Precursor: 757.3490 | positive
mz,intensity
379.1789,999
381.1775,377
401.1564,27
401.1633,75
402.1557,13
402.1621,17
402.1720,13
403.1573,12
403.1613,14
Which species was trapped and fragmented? [2M+H]+. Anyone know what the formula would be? C20H27ClN2O3. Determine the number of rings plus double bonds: 8. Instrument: Bruker timsTOF Pro 2. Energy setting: 20 eV. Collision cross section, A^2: 275.1.
